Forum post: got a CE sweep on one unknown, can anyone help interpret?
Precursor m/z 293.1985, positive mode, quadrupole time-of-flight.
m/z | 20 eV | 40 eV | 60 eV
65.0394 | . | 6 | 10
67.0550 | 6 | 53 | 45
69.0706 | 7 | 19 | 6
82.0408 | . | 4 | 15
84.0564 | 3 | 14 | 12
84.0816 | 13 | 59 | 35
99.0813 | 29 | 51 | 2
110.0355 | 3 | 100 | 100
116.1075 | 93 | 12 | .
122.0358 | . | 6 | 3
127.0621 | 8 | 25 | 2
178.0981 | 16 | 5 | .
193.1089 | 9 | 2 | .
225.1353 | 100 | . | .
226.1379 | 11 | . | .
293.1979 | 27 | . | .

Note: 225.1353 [C10H17N4O2+] is the top peak at low CE, replaced by 110.0355 [C4H4N3O+] once the energy is high.
Question: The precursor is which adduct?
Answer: [M+H]+
Question: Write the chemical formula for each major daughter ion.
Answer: 225.1353 C10H17N4O2+; 178.0981 C9H12N3O+; 127.0621 C4H7N4O+; 116.1075 C6H14NO+; 110.0355 C4H4N3O+; 99.0813 C6H11O+; 84.0816 C5H10N+; 84.0564 C3H6N3+
Question: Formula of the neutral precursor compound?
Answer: C15H24N4O2
Question: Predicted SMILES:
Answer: COCC1(NC(=O)Nc2cnn(C(C)C3CC3)c2)CCC1
